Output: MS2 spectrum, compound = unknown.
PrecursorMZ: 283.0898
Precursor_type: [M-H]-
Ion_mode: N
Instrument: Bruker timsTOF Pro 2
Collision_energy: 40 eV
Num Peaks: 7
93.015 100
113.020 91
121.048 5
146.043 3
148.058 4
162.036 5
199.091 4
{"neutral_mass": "284.0972", "precursor_ion": "C13H13F2N2O3-", "fragments": "162.036 C9H5FNO-; 113.020 C6H3F2-; 93.015 C6H2F-", "formula": "C13H14F2N2O3", "rdbe": "7", "groups": "carboxylic acid, amide, tertiary amine, benzene ring, piperazine, aryl fluoride", "smiles": "O=C(O)CN1CCN(C(=O)c2ccc(F)cc2F)CC1"}
